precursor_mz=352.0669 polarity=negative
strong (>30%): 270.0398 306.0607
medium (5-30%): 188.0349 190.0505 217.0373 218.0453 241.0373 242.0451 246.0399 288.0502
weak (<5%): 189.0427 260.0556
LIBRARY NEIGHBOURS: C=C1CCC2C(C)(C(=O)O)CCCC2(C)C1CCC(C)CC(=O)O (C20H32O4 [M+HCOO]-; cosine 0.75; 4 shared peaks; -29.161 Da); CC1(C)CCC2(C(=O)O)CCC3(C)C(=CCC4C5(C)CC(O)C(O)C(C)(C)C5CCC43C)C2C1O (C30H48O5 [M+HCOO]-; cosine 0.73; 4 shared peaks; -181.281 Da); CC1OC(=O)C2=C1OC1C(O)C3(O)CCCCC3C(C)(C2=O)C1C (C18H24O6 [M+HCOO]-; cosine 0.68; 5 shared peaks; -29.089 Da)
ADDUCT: [M+HCOO]-
FORMULA: C14H13NO7
NEUTRAL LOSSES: CH2O2 (formic acid from the adduct) to 306.0607
NP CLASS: Alkaloids; Tyrosine alkaloids
NAME: Narciclasine
SMILES: O=C1NC2C(=CC(O)C(O)C2O)c2cc3c(c(O)c21)OCO3
REPORTED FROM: Hymenocallis littoralis, Lycoris sanguinea and others
INSTRUMENT: Orbitrap ID-X, MSn scans merged into one pseudo-MS2
COLLISION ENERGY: merged NCE 15/20/40/60
